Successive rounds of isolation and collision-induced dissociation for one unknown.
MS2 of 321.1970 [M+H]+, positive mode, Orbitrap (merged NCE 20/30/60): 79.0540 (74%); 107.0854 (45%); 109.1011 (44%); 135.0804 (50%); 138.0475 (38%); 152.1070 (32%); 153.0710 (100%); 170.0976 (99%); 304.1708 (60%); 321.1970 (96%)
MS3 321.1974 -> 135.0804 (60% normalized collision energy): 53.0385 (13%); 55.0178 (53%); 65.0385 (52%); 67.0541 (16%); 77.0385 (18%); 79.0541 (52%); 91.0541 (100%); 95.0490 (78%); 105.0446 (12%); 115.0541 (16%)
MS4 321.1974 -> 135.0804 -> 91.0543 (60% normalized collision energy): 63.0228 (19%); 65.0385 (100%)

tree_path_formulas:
C18H26FN2O2+ -(C9H15FN2O)-> C9H11O+ -(C2H4O)-> C7H7+
{"formula": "C18H25FN2O2", "smiles": "COc1ccc(F)cc1CCNC(=O)C1CC12CCC(N)CC2"}
